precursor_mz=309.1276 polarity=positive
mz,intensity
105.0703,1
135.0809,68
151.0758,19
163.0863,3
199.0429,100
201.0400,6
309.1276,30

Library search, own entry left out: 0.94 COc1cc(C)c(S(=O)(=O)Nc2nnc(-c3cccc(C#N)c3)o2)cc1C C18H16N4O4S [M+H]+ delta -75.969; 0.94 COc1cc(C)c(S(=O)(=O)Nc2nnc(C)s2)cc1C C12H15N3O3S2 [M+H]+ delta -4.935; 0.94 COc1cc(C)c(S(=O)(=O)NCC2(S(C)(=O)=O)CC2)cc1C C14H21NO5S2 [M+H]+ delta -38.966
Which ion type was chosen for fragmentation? [M+H]+
What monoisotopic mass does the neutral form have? 308.1195
What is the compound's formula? C15H20N2O3S
Write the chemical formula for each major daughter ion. 199.0429 C9H11O3S+; 135.0809 C9H11O+
Structure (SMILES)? CCc1nc(C)cn1S(=O)(=O)c1cc(C)c(OC)cc1C
Instrument: Bruker timsTOF Pro 2
Collision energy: 20 eV
Collision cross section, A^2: 171.1
